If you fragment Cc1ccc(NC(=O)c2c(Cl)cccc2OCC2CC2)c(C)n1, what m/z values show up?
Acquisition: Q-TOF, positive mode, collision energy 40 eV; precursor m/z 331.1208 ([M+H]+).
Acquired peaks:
[Mz 121.077 Int 5 | Mz 122.085 Int 33 "C7H10N2+" | Mz 123.092 Int 100 "C7H11N2+" | Mz 149.072 Int 71 "C8H9N2O+" | Mz 154.990 Int 7 "C7H4ClO2+" | Mz 177.139 Int 8 | Mz 213.103 Int 27 "C13H13N2O+" | Mz 231.069 Int 13 "C13H12ClN2+" | Mz 241.098 Int 11 "C14H13N2O2+" | Mz 248.072 Int 9 "C16H10NO2+" | Mz 259.063 Int 10 "C14H12ClN2O+" | Mz 276.067 Int 3 "C14H13ClN2O2+"]
